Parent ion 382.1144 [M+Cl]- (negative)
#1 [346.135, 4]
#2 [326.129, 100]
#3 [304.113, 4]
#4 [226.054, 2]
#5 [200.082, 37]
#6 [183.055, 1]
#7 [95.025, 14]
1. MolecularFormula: C18H19F2N3O2
2. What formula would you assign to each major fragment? 346.135 C18H18F2N3O2-; 326.129 C18H17FN3O2-; 200.082 C11H10N3O-; 95.025 C4H3N2O-
3. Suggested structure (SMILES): O=C(Nc1cccc(Cn2cccnc2=O)c1)C1CCCC(F)(F)C1
4. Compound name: 3,3-difluoro-N-{3-[(2-oxo-1,2-dihydropyrimidin-1-yl)methyl]phenyl}cyclohexane-1-carboxamide
5. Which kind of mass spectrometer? Bruker timsTOF Pro 2
6. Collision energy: 40 eV
7. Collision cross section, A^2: 261.2
